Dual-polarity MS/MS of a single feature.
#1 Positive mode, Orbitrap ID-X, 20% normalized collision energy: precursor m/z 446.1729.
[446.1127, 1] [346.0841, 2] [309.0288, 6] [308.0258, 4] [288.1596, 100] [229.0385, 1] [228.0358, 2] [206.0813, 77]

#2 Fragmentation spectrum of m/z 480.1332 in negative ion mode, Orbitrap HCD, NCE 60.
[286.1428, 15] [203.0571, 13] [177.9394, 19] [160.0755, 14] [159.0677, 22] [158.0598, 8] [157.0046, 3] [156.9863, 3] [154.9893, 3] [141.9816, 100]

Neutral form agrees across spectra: 445.1656 from 446.1729 as [M+H]+, 445.1638 from 480.1332 as [M+Cl]-.
What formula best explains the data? C24H28ClNO5
Peak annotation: from the [M+H]+ precursor, 288.1596 C17H22NO3+; 206.0813 C11H12NO3+
Which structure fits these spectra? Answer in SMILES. COc1cc(C2C(C(=O)OC3CCCCC3)=C(C)NC3=C2C(=O)CCC3)cc(Cl)c1O
Known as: cyclohexyl 4-(3-chloro-4-hydroxy-5-methoxyphenyl)-2-methyl-5-oxo-1,4,5,6,7,8-hexahydroquinoline-3-carboxylate
